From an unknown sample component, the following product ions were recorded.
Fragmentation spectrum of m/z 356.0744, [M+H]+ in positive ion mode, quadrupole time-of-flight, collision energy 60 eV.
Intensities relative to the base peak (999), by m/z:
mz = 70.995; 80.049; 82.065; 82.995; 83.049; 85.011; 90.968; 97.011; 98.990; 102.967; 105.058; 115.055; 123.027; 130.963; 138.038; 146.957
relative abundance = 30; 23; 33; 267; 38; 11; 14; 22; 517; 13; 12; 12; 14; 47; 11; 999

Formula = C14H17N3O4S2
Rdbe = 8
Groups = sulfonamide, thiophene
Smiles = O=S(=O)(NCC1CCC(c2nc(C3CC3)no2)O1)c1cccs1
